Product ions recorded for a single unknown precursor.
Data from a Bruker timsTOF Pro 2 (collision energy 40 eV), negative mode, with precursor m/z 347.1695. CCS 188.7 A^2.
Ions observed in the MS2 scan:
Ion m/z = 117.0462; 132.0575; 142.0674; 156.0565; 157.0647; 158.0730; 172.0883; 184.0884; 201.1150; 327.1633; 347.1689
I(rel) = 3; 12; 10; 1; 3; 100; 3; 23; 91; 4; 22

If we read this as [M-H]-, the neutral should be 347.1695 + 1.0073 = 348.1768 Da.
10 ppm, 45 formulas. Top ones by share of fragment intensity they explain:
C20H26ClFN2 -0.2 ppm, 100%
C18H22F2N4O +1.7 ppm, 100%
C21H21FN4 +5.0 ppm, 100%
The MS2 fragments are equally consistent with C18H22F2N4O and with C21H21FN4; C18H22F2N4O is the formula (+1.7 ppm, RDBE 9).
Formulas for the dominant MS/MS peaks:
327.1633 C18H20FN4O-, loss of hydrogen fluoride (FH)
201.1150 C11H13N4-, loss of C7H8F2O
184.0884 C11H10N3-, loss of C7H11F2NO
142.0674 C7H9FNO-, loss of C11H12FN3
Pretty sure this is O=C(C1CCC(F)(F)CC1)N1CCN(c2nc3ccccc3[nH]2)CC1 - formula checks out as C18H22F2N4O.
